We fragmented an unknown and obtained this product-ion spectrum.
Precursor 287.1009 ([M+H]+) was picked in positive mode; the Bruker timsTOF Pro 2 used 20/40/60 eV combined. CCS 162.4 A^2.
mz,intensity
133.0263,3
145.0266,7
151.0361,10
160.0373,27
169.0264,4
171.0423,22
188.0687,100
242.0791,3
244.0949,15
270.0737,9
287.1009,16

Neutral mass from [M+H]+: 287.1009 - 1.0073 = 286.0936 Da.
Q: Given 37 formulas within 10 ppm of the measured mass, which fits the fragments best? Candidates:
C8H19FN4O2S2 +1.0 ppm, 94%
C8H19N2O7P +2.2 ppm, 93%
C13H13F3N2O2 +2.5 ppm, 100%
C11H10N8O2 +3.3 ppm, 91%
In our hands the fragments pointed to C13H13F3N2O2: +2.5 ppm, RDBE 7.
Can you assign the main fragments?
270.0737 C13H11F3NO2+, loss of ammonia (H3N)
244.0949 C12H13F3NO+, loss of isocyanic acid (CHNO)
188.0687 C9H9F3N+, loss of C4H5NO2
171.0423 C9H6F3+, loss of C4H8N2O2
169.0264 C9H4F3+, loss of C4H10N2O2
160.0373 C7H5F3N+, loss of C6H9NO2
145.0266 C7H4F3+, loss of C6H10N2O2
These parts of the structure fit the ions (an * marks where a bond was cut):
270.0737 *C(=O)C1CC(=O)N(CC)C1c1cc(F)c(F)c(F)c1
244.0949 *C1CC(=O)N(CC)C1c1cc(F)c(F)c(F)c1
188.0687 *C(c1cc(F)c(F)c(F)c1)N(*)CC
145.0266 *C(*)c1cc(F)c(F)c(F)c1
Conclusion: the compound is c1c(C2C(C(N)=O)CC(=O)N2CC)cc(F)c(F)c1F, formula C13H13F3N2O2.
Stereo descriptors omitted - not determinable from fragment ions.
